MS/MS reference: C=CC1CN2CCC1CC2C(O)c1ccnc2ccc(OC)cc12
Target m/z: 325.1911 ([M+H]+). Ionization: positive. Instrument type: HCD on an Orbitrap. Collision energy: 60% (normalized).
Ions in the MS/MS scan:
Mz:81.070; I:100; label:C6H9+ | Mz:79.054; I:93; label:C6H7+ | Mz:172.076; I:73; label:C11H10NO+ | Mz:160.076; I:55; label:C10H10NO+ | Mz:184.076; I:33; label:C12H10NO+ | Mz:186.092; I:27; label:C12H12NO+ | Mz:67.054; I:24; label:C5H7+ | Mz:198.092; I:22; label:C13H12NO+ | Mz:82.065; I:19; label:C5H8N+ | Mz:173.084; I:19; label:C11H11NO+ | Mz:44.049; I:18; label:C2H6N+ | Mz:55.054; I:16; label:C4H7+
